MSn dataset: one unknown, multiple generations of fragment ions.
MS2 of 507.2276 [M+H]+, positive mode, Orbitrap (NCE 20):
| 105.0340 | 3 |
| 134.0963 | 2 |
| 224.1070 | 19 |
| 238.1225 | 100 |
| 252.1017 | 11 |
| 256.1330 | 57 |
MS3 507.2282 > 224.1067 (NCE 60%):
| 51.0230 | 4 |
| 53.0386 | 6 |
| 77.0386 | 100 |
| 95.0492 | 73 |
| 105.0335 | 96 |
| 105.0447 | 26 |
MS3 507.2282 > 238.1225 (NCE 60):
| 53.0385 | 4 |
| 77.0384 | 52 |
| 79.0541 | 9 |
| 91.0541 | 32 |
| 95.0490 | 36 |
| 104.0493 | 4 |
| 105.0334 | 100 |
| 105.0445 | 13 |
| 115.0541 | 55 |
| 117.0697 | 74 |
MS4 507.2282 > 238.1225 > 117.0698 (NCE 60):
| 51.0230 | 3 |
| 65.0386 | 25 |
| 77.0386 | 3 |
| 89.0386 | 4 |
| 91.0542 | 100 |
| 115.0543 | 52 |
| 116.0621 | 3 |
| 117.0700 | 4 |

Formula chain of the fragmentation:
C32H31N2O4+ -(C17H17NO3)-> C15H14NO+
C32H31N2O4+ -(C16H15NO3)-> C16H16NO+ -(C7H7NO)-> C9H9+
Determine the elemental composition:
C32H30N2O4
Chemical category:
Organic acids and derivatives / Carboxylic acids and derivatives
Name:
Asperphenamate
Canonical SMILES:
O=C(NC(COC(=O)C(Cc1ccccc1)NC(=O)c1ccccc1)Cc1ccccc1)c1ccccc1
